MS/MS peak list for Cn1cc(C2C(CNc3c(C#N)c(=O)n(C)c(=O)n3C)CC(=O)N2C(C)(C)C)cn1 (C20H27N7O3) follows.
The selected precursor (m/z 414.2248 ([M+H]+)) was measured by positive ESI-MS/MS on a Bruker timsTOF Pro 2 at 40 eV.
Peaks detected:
strong (>30%): 121.0763 [C7H9N2+] 161.0711 [C9H9N2O+] 166.0997 [C8H12N3O+] 178.0981 [C9H12N3O+]
medium (5-30%): 83.0601 [C4H7N2+] 133.0762 [C8H9N2+] 149.0711 [C8H9N2O+] 193.0736 [C8H9N4O2+]
CCS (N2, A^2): 203.0
